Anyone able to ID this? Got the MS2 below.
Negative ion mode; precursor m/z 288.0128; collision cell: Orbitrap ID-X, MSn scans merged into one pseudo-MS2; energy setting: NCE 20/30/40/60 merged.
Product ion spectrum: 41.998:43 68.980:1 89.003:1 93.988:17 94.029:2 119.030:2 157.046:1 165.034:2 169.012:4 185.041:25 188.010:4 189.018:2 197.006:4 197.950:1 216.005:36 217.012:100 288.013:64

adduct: [M-H]-
formula: C14H8FNO3S
smiles: c1cc(F)ccc1-c1ccc(C=C2SC(=O)NC2=O)o1
